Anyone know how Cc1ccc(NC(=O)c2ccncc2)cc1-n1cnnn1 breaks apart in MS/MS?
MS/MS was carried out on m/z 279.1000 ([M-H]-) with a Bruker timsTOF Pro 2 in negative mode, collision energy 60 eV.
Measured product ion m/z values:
78.0341	38
79.0292	8
115.0311	27
117.0462	14
128.0377	15
129.0336	23
129.0459	41
132.0459	3
144.0560	23
158.0357	100
172.0514	58
CCS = 165.9
